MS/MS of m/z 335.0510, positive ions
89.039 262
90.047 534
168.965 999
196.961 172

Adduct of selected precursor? [M+H]+
What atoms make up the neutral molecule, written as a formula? C14H15BrN4O
Assign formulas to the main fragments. 168.965 C7H6Br+, 90.047 C7H6+, 89.039 C7H5+
Candidate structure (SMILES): c1(Br)ccc(C)c(C(=O)NCCNc2cnccn2)c1
Compound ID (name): 5-bromo-2-methyl-N-{2-[(pyrazin-2-yl)amino]ethyl}benzamide
Which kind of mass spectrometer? Bruker timsTOF Pro 2
Which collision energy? 60 eV
Collision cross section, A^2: 172.4
